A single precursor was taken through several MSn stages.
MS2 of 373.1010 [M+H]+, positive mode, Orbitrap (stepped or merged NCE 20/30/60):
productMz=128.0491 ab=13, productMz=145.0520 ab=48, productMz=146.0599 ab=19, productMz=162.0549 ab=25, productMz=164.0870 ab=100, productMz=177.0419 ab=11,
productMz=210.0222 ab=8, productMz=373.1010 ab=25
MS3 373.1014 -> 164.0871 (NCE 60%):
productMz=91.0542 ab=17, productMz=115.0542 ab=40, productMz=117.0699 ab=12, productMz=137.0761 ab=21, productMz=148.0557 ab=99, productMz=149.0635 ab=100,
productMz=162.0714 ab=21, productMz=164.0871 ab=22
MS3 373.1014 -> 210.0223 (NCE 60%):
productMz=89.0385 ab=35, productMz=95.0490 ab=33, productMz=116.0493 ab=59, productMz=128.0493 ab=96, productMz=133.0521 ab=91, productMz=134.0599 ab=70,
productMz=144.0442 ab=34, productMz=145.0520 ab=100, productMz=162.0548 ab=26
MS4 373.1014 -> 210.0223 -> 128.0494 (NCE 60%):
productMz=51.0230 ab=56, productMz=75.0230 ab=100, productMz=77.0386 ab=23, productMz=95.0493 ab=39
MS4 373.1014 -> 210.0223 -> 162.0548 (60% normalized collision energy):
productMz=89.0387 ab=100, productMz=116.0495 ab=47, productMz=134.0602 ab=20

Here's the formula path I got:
C19H18FN2O3S+ -(C9H7NO3S)-> C10H11FN+
C19H18FN2O3S+ -(C10H10FN)-> C9H8NO3S+ -(H2O3S)-> C9H6N+
C19H18FN2O3S+ -(C10H10FN)-> C9H8NO3S+ -(OS)-> C9H8NO2+
What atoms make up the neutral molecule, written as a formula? C19H17FN2O3S. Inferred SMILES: Cc1cc(F)cc2c1CN(S(=O)(=O)c1ccc3[nH]c(=O)ccc3c1)CC2. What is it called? 6-[(6-fluoro-8-methyl-1,2,3,4-tetrahydroisoquinolin-2-yl)sulfonyl]-1,2-dihydroquinolin-2-one.
